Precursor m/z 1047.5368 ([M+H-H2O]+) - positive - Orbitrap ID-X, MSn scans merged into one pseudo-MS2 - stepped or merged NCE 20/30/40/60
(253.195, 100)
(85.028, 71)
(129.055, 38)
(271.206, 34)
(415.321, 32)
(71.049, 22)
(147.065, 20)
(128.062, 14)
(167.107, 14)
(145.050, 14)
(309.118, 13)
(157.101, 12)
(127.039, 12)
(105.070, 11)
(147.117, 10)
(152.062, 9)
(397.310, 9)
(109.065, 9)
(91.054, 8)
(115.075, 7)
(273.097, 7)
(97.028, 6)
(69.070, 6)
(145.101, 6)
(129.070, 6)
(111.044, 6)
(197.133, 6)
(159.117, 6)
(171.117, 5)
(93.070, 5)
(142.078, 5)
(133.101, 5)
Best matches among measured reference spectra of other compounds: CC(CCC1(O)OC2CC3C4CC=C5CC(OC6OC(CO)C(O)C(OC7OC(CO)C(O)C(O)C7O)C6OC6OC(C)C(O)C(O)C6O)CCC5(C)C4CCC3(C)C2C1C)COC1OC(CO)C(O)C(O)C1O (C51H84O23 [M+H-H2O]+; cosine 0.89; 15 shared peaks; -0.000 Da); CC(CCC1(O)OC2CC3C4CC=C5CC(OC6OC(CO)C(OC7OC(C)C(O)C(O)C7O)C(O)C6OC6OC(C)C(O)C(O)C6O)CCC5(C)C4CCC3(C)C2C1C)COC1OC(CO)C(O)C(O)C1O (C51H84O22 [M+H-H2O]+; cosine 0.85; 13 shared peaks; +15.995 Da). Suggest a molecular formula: C51H84O23. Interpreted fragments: 129.055 C6H9O3+, 85.028 C4H5O2+, 71.049 C4H7O+. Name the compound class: Steroids and steroid derivatives / Steroidal glycosides. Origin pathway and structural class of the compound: Terpenoids / Steroids. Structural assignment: CC(CCC1(O)OC2CC3C4CC=C5CC(OC6OC(CO)C(OC7OC(CO)C(O)C(O)C7O)C(O)C6OC6OC(C)C(O)C(O)C6O)CCC5(C)C4CCC3(C)C2C1C)COC1OC(CO)C(O)C(O)C1O. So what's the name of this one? Protodeltonin. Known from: Balanites aegyptiaca, Trigonella foenum-graecum, Dioscorea sinoparviflora, Dioscorea saxatilis, among others.
